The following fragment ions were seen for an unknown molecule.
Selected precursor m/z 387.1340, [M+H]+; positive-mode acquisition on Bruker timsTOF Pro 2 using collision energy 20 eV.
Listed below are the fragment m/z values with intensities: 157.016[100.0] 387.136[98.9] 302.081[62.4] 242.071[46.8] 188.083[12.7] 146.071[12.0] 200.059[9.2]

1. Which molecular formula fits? C18H19ClN6O2
2. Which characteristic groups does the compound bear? amide, benzene ring, morpholine, pyrazole, aryl chloride
3. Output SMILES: Cc1c(Cl)c(C(=O)N2CCOCC2c2ncnn2-c2ccccc2)nn1C
